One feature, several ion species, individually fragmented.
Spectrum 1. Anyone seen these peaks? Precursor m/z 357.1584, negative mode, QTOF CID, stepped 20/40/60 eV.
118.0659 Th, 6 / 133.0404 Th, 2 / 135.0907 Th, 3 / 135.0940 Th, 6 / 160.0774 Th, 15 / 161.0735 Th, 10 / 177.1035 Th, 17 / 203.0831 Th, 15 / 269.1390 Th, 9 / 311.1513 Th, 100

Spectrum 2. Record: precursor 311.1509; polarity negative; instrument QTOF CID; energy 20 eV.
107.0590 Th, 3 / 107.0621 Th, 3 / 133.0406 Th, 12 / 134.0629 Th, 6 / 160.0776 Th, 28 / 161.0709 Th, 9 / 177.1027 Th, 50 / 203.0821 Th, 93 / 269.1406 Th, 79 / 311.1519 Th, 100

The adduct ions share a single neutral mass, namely 312.1602 from 357.1584 as [M+HCOO]-; 312.1582 from 311.1509 as [M-H]-.
Formula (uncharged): C17H20N4O2. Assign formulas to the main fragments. from the [M-H]- precursor, 269.1406 C15H17N4O-; 203.0821 C11H11N2O2-; 177.1027 C10H13N2O-; 160.0776 C10H10NO-; 133.0406 C7H5N2O-. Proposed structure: CC(=O)Nc1cccc(C(C)NC(=O)NCc2cccnc2)c1.
